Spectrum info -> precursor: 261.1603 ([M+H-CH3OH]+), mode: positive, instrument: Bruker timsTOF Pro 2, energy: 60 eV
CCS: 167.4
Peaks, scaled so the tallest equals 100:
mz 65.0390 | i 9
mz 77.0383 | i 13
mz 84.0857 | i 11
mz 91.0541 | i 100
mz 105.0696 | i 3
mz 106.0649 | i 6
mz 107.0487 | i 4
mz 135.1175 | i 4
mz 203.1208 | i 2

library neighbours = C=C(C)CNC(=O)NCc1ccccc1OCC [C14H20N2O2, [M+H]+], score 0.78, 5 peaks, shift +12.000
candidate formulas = C9H24N8OS (-0.5 ppm), C16H24N2O3 (+1.9 ppm), C13H25FN2O4 (-2.0 ppm), C15H29ClO3 (-4.4 ppm), C14H21FN6 (-6.6 ppm); 13 CHNOPSFCl formulas within 10 ppm
formula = C16H24N2O3
diagnostic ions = 77.0383 = phenyl
smiles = C(OC)C(CCCC)NC(=O)C(=O)Nc1ccccc1C
